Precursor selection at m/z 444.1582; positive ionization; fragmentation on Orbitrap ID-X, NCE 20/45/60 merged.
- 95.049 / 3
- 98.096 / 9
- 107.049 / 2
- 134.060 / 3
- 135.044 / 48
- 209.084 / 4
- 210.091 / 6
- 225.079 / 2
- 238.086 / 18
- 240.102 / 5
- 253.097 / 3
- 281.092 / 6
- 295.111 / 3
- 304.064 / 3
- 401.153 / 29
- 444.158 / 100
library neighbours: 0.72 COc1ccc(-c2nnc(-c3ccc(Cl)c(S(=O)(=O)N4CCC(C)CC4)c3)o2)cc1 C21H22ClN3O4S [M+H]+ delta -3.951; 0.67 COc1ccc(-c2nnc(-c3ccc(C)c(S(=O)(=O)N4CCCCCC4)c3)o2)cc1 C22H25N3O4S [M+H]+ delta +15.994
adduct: [M+H]+
candidate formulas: C22H25N3O5S (-1.3 ppm), C14H30Cl2F3N5OS (+2.0 ppm), C23H26NO6P (+2.6 ppm); 109 CHNOPSFCl formulas within 5 ppm
formula: C22H25N3O5S
name: 1-{2-METHOXY-5-[5-(2-METHOXYPHENYL)-1,3,4-OXADIAZOL-2-YL]BENZENESULFONYL}AZEPANE
smiles: COc1ccccc1-c1nnc(-c2ccc(OC)c(S(=O)(=O)N3CCCCCC3)c2)o1
